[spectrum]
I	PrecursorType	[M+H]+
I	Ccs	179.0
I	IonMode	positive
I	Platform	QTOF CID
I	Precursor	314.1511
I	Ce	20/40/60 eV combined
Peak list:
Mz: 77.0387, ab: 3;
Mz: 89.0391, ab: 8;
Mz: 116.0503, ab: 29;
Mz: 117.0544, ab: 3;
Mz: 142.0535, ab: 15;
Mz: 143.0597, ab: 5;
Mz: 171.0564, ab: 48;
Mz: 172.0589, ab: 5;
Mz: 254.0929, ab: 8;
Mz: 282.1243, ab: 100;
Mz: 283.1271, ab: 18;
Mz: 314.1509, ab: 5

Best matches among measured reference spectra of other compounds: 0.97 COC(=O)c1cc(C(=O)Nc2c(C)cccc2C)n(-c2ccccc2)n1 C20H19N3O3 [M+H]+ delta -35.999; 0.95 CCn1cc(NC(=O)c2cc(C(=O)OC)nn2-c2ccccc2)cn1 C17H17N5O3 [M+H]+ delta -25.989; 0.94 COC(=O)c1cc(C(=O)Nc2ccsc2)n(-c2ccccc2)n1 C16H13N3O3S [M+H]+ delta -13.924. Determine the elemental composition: C17H19N3O3. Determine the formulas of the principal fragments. 282.1243 C16H16N3O2+; 254.0929 C14H12N3O2+; 171.0564 C10H7N2O+; 142.0535 C9H6N2+; 77.0387 C6H5+. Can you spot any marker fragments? 77.0387 = phenyl. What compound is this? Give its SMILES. COC(=O)c1cc(C(=O)NCC2CCC2)n(-c2ccccc2)n1.
